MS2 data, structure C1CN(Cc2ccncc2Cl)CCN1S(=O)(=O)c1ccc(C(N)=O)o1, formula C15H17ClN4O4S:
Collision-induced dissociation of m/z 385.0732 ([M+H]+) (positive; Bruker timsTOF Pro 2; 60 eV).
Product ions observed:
High (over 30%): [126.0114,169.0532]
Mid (5 to 30%): [91.0424 [C6H5N+],99.0004 [C3H3N2S+],114.0113,124.0399,133.0771,140.0270]
Low (up to 5%): [78.0348 [C5H4N+],79.0190 [C5H3O+],90.0349 [C6H4N+],97.0769 [C5H9N2+],131.0613,145.0768 [C9H9N2+],153.0223,176.1179 [C10H14N3+]]
Ion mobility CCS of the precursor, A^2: 181.5
